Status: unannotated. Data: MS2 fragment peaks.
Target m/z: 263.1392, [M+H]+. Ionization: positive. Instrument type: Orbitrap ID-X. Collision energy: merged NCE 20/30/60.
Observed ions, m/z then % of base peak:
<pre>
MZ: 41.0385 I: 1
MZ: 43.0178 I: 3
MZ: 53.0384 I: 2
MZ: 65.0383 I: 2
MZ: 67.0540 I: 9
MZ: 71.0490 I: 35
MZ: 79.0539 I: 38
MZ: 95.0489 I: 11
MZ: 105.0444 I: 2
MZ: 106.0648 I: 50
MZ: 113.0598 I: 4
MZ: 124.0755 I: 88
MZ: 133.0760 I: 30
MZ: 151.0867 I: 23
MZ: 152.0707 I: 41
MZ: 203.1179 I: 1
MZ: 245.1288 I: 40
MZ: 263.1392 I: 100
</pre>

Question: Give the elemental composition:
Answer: C14H18N2O3
Question: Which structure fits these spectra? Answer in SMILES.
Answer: Cc1cc(C)nc(C(=O)NC2CC(CC(=O)O)C2)c1
